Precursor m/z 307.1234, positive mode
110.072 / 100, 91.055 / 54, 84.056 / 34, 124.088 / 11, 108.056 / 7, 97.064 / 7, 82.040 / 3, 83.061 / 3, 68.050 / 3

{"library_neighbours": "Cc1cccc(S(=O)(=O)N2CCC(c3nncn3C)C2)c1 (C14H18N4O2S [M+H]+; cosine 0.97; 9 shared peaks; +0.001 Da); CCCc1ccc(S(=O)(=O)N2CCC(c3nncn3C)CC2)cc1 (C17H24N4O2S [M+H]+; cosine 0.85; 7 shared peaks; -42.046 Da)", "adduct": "[M+H]+", "formula": "C14H18N4O2S", "fragments": "110.072 C5H8N3+, 91.055 C7H7+, 84.056 C3H6N3+", "groups": "sulfonamide, benzene ring, pyrrolidine", "smiles": "Cc1ccc(S(=O)(=O)N2CCC(c3nncn3C)C2)cc1", "instrument": "Bruker timsTOF Pro 2", "collision_energy": "60 eV"}
